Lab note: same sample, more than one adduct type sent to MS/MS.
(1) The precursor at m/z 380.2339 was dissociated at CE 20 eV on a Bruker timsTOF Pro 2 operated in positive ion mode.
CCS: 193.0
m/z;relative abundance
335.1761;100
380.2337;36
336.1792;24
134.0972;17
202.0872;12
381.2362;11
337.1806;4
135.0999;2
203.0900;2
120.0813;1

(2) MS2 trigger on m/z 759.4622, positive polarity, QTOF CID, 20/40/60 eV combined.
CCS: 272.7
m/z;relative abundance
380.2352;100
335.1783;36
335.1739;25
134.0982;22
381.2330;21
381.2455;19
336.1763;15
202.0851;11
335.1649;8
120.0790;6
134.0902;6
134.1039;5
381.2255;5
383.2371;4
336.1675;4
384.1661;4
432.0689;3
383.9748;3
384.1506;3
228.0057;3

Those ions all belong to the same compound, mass 379.2266 from 380.2339 as [M+H]+, 379.2275 from 759.4622 as [2M+H]+.
- What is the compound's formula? C23H29N3O2
- Main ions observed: from the [M+H]+ precursor, 335.1761 C21H23N2O2+; 202.0872 C12H12NO2+; 134.0972 C9H12N+
- Structure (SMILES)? c1(N2CC(C(=O)NCC(c3ccccc3)N(C)C)CC2=O)cccc(C)c1C
